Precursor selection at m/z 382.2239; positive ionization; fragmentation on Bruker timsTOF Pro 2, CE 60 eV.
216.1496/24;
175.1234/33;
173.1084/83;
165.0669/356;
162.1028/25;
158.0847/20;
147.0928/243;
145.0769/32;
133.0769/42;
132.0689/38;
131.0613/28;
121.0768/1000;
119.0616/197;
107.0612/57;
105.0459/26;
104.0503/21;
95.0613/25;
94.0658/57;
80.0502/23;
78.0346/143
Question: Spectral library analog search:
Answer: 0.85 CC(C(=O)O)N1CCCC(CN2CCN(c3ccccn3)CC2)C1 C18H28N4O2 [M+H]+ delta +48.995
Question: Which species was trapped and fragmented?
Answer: [M+H]+
Question: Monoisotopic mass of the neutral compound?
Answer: 381.2165
Question: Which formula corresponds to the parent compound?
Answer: C21H27N5O2
Question: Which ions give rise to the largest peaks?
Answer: 173.1084 C11H13N2+, 165.0669 C8H9N2O2+, 147.0928 C9H11N2+, 121.0768 C7H9N2+, 119.0616 C7H7N2+, 107.0612 C6H7N2+, 94.0658 C6H8N+, 78.0346 C5H4N+
Question: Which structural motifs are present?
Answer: carboxylic acid; tertiary amine; pyridine; piperidine; piperazine
Question: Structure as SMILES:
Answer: O=C(O)c1cccc(N2CCCC(CN3CCN(c4ccccn4)CC3)C2)n1
